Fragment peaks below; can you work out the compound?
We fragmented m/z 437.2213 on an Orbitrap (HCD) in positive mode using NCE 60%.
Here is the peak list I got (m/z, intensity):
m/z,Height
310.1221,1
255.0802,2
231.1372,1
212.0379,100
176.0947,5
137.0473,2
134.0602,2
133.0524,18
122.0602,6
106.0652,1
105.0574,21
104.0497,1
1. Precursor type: [M+H]+
2. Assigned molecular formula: C21H32N4O4S
3. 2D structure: Cc1ccc(C(=O)N2CCN(CC(=O)N3CCCCCC3)CC2)cc1NS(C)(=O)=O
